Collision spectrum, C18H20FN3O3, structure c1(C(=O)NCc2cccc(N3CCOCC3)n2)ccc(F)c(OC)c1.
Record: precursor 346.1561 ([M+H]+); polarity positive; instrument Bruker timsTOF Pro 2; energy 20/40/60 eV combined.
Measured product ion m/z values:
strong (>30%): 153.036 [C8H6FO2+],346.157 [C18H21FN3O3+]
medium (5-30%): 77.039,95.030 [C6H4F+],110.017,125.040 [C7H6FO+],177.103
weak (<5%): 75.024,97.045 [C6H6F+],106.066 [C7H8N+],120.069 [C7H8N2+],133.077 [C8H9N2+]
CCS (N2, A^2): 183.1
